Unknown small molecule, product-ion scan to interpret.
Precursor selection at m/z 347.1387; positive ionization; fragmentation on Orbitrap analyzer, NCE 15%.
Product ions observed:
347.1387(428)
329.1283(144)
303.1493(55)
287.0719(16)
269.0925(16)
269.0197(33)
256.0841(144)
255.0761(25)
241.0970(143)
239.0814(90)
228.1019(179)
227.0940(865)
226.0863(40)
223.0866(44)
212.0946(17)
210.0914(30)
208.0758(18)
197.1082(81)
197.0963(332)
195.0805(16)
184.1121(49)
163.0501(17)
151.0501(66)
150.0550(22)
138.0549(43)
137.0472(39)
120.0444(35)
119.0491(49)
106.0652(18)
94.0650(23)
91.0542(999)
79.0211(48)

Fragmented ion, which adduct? [M+H]+. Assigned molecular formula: C21H18N2O3. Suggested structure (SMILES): O=C(O)c1ccccc1NN=Cc1ccccc1OCc1ccccc1.
